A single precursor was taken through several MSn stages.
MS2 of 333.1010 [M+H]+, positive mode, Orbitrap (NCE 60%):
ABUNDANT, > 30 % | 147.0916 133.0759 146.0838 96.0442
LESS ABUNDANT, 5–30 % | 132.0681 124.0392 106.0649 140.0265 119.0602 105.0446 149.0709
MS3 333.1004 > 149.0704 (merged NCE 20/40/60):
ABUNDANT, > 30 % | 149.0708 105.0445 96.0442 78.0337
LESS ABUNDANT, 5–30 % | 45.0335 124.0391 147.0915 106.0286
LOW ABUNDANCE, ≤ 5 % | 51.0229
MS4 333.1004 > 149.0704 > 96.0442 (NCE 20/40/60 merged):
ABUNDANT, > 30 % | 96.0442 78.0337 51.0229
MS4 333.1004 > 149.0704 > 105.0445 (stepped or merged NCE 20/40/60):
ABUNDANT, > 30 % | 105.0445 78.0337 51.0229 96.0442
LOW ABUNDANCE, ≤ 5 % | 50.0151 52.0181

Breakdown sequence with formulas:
C15H17N4O3S+ -(C7H8N2O2S)-> C8H9N2O+ -(C3H3N)-> C5H6NO+
C15H17N4O3S+ -(C7H8N2O2S)-> C8H9N2O+ -(C2H4O)-> C6H5N2+
Chemical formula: C15H16N4O3S
Output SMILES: CN1c2ccccc2N(CCNC(=O)c2ccccn2)S1(=O)=O
